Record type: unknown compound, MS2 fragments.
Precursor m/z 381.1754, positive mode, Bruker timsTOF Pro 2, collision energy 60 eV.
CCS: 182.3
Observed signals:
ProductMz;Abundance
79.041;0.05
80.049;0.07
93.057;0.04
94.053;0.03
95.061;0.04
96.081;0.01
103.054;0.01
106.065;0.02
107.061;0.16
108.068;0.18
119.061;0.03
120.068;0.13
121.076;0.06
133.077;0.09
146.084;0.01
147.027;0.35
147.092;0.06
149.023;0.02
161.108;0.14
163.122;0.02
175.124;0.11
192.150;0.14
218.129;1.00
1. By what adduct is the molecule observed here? [M+H]+
2. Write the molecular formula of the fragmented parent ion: C21H25N4OS+
3. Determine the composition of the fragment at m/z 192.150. C11H18N3+
4. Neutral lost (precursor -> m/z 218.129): C9H9NS
5. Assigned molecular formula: C21H24N4OS
6. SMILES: O=C(NCc1cc2ccccc2s1)NCC1CCN(c2ccncc2)CC1
